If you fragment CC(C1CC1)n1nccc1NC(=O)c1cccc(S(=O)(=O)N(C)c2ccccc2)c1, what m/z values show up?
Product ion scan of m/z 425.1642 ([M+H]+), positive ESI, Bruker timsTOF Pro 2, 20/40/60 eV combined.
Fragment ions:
strong (>30%): 107.0731 [C7H9N+] 357.1010 [C17H17N4O3S+] 187.0751 169.0642
medium (5-30%): 106.0649 [C7H8N+] 425.1581
weak (<5%): 275.1257 210.0904 252.0655 359.1054 79.0540 [C6H7+] 105.0259
